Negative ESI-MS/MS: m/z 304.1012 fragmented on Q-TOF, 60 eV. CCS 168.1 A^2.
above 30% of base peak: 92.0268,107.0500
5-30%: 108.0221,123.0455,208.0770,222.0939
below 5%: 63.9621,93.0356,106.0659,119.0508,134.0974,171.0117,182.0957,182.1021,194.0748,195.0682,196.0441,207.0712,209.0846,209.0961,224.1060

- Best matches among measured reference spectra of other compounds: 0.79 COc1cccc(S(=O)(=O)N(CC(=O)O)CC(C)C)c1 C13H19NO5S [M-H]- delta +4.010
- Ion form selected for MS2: [M-H]-
- Candidate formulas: C16H19NO3S (-0.3 ppm), C13H21Cl2N3O (+7.6 ppm), C12H15N7OS (+8.5 ppm), C11H17ClFN5O2 (+9.8 ppm); 37 CHNOPSFCl formulas within 10 ppm
- Assigned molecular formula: C16H19NO3S
- Propose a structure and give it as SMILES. CCc1cccc(C)c1NS(=O)(=O)c1cccc(OC)c1
